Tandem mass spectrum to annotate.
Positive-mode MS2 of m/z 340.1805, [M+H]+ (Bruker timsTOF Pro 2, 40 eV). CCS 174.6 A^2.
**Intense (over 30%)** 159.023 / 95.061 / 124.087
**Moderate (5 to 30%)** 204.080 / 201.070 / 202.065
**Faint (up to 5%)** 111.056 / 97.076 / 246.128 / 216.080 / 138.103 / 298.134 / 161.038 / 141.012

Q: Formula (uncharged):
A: C15H25N5O2S
Q: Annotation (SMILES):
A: CCN(Cc1cnn(C)c1)S(=O)(=O)c1c(C)nn(C(C)C)c1C
Q: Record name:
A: N-ethyl-3,5-dimethyl-N-[(1-methyl-1H-pyrazol-4-yl)methyl]-1-(propan-2-yl)-1H-pyrazole-4-sulfonamide
